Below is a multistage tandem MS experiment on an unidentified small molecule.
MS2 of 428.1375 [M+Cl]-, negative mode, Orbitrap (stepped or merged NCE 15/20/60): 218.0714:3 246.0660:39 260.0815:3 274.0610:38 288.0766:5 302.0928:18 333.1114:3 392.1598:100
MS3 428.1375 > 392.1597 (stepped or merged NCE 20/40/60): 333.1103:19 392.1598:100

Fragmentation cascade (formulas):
C22H23ClN3O4- -(ClH)-> C22H22N3O4-
So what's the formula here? C22H23N3O4
Which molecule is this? Erlotinib
Assigned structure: C#Cc1cccc(Nc2ncnc3cc(OCCOC)c(OCCOC)cc23)c1
